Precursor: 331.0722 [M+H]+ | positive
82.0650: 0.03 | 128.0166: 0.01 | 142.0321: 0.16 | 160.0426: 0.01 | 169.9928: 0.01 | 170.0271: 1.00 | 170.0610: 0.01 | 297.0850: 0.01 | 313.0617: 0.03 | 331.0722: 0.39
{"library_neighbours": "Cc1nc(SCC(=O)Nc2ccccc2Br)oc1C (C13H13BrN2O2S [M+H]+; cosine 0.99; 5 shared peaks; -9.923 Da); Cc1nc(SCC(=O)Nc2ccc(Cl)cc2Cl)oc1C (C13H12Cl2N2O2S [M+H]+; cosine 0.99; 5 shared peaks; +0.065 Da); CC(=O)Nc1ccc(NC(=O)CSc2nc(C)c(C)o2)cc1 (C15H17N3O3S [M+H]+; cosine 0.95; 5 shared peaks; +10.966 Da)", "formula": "C14H13F3N2O2S", "fragments": "170.0271 C7H8NO2S+, 142.0321 C6H8NOS+", "groups": "amide, thioether, benzene ring, trifluoromethyl", "smiles": "FC(F)(F)c1cccc(NC(=O)CSc2nc(C)c(C)o2)c1", "instrument": "Orbitrap ID-X", "collision_energy": "NCE 20"}
